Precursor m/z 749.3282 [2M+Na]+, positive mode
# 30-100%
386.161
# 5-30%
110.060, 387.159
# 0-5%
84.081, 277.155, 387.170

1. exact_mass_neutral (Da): 363.1695
2. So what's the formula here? C20H21N5O2
3. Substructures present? amide; benzene ring; pyridine; pyrrolidine; pyrazole
4. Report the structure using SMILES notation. Cc1nn(C)c2ncc(C(=O)Nc3cccc(C(=O)N4CCCC4)c3)cc12
5. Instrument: Bruker timsTOF Pro 2
6. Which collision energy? 60 eV
7. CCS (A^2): 273.7
